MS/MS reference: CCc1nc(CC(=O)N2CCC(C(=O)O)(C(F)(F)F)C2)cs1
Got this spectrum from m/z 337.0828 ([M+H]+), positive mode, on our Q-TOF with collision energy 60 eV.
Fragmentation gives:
{"mz": [70.9957, 77.0205, 91.0355, 98.0406, 118.0467, 119.0308, 126.0375, 146.0415, 154.0331, 166.0483], "intensity": [84, 4, 5, 9, 13, 2, 100, 29, 3, 3]}
Collision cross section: 171.2
